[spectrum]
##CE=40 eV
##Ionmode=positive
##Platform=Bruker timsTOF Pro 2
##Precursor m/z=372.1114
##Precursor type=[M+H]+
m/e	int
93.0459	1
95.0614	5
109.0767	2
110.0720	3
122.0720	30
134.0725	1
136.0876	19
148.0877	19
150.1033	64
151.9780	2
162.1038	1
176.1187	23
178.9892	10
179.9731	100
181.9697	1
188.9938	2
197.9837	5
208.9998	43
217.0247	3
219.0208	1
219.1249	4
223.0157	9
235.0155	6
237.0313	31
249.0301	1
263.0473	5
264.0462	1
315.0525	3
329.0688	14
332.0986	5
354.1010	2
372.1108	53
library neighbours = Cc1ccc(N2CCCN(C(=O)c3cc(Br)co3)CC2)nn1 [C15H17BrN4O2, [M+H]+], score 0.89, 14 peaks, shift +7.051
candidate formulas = C13H21F3N3O2PS (-0.8 ppm), C15H16F3N5OS (+3.7 ppm), C16H18FNO8 (+6.7 ppm); 115 CHNOPSFCl formulas within 10 ppm
formula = C15H16F3N5OS
fragments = 329.0688 C13H12F3N4OS+, 237.0313 C8H8F3N2OS+, 235.0155 C8H6F3N2OS+, 223.0157 C7H6F3N2OS+, 208.9998 C6H4F3N2OS+, 179.9731 C5HF3NOS+, 178.9892 C5H2F3N2S+, 176.1187 C10H14N3+
smiles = Cc1ccc(N2CCCN(C(=O)c3ncsc3C(F)(F)F)CC2)nn1
